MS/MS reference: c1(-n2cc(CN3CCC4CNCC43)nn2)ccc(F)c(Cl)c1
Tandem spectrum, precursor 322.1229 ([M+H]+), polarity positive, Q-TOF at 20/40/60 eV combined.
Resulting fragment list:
125.1078 100
322.1238 89
96.0810 38
182.0173 36
147.0483 27
120.0813 22
126.0343 19
146.0406 18
220.1091 17
265.0910 15
148.0548 14
94.0651 10
192.1135 10
120.0373 9
149.0656 8
82.0650 8
134.0415 8
294.1178 8
113.1077 8
